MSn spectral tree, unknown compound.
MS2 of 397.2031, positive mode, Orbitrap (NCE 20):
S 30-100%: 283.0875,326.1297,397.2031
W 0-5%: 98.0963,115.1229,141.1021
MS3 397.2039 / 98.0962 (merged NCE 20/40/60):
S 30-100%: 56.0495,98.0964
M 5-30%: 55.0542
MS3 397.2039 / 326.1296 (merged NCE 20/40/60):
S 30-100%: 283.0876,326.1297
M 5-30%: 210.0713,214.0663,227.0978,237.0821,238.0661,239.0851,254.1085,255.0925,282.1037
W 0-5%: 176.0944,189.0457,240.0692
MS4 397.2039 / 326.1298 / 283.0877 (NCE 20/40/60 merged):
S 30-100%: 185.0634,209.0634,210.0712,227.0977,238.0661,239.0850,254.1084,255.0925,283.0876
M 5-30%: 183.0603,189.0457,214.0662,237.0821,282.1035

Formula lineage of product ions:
C22H26FN4O2+, minus C16H14FN3O2 gives C6H12N+
C22H26FN4O2+, minus C4H9N gives C18H17FN3O2+, minus C2H5N gives C16H12FN2O2+
adduct	[M+H]+
formula	C22H25FN4O2
smiles	Cc1[nH]c(C=C2C(=O)Nc3ccc(F)cc32)c(C)c1C(=O)NCCN1CCCC1
name	Toceranib
